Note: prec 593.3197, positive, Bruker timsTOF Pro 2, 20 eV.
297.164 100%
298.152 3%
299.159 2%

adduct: [2M+H]+
formula: C15H24N2O2S
rdbe: 5
